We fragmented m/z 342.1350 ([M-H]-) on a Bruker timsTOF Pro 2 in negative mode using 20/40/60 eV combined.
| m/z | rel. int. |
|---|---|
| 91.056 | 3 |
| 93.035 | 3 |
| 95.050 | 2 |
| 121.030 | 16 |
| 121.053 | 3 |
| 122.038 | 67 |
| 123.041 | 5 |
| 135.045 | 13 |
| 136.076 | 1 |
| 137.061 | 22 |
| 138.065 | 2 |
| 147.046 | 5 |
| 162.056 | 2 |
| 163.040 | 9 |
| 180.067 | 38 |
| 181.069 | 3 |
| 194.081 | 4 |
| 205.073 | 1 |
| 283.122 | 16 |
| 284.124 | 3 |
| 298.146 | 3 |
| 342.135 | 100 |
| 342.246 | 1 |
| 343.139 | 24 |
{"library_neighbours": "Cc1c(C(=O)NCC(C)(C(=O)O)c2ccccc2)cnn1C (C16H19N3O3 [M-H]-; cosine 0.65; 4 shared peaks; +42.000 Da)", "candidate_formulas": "C19H21NO5 (+0.9 ppm), C17H18FN5O2 (-6.3 ppm), C14H19F2N5O3 (-9.7 ppm); 54 CHNOPSFCl formulas within 10 ppm", "formula": "C19H21NO5", "fragments": "283.122 C17H17NO3-, 180.067 C9H10NO3-, 137.061 C8H9O2-, 122.038 C7H6O2-, 121.030 C7H5O2-", "smiles": "COc1cc(C)ccc1OCC(=O)NCCc1ccc(C(=O)O)cc1"}
